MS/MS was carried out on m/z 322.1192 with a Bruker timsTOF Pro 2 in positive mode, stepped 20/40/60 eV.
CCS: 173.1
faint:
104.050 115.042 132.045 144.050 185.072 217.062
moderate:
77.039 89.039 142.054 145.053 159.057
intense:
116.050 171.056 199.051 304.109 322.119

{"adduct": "[M+H]+", "formula": "C18H15N3O3", "smiles": "COc1ccccc1NC(=O)c1nn(-c2ccccc2)ccc1=O"}
